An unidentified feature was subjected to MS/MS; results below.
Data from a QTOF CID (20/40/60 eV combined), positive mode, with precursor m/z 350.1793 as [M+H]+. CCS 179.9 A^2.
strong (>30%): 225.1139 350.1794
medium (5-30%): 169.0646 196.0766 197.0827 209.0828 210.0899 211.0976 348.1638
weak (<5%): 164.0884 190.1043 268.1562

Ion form [M+H]+; neutral M computed as 350.1793 - 1.0073 = 349.1720.
39 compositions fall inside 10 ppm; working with C17H21F2N5O (+1.7 ppm; RDBE 9).
Working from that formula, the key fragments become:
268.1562 C15H18N5+, loss of C2H4F2O
225.1139 C13H13N4+, loss of C4H9F2NO
211.0976 C12H11N4+, loss of C5H11F2NO
197.0827 C11H9N4+, loss of C6H13F2NO
190.1043 C9H14F2NO+, loss of C8H8N4
164.0884 C7H12F2NO+, loss of C10H10N4
Rough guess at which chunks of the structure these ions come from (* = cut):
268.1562 *CCN1CCC(c2nccc(-c3cncnc3)n2)CC1
225.1139 *CCC(CC*)c1nccc(-c2cncnc2)n1
190.1043 *C1CCN(CCOCC(F)F)CC1
The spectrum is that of 2-{1-[2-(2,2-difluoroethoxy)ethyl]piperidin-4-yl}-4,5'-bipyrimidine, C17H21F2N5O, SMILES FC(F)COCCN1CCC(c2nccc(-c3cncnc3)n2)CC1.
